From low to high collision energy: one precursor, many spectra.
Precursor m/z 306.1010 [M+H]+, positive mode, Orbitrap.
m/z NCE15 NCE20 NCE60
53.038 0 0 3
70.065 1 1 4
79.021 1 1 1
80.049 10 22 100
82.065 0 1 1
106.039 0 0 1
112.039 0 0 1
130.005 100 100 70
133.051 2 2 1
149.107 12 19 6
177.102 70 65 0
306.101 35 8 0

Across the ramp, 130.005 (C5H5ClNO+) is the base peak at the low end and 80.049 (C5H6N+) at the high end.
Fragments: 177.102 C10H13N2O+; 149.107 C9H13N2+; 130.005 C5H5ClNO+; 80.049 C5H6N+
Formula: C15H16ClN3O2
Smiles: c1cncc(Cl)c1OC1CCN(C(=O)Cn2cccc2)C1
